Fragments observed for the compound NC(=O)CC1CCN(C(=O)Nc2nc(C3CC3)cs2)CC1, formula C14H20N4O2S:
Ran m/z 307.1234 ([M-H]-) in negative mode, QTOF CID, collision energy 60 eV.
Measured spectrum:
141.103 999 C7H13N2O-
105.046 68 C6H5N2-
209.108 49
165.014 37 C7H5N2OS-
141.050 33 C6H9N2S-
84.046 25 C4H6NO-
209.104 25
